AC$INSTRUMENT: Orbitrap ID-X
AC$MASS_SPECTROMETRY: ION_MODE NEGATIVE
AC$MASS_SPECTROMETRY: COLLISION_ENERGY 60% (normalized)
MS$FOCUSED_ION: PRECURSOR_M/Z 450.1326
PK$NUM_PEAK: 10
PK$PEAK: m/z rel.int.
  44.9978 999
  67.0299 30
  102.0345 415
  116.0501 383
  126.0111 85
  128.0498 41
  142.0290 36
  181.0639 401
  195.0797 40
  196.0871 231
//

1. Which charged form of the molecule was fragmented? [M+HCOO]-
2. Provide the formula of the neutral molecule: C22H20ClN5O
3. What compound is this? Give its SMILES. N#Cc1ccc(Cn2cncc2CN2CCN(c3cccc(Cl)c3)C(=O)C2)cc1
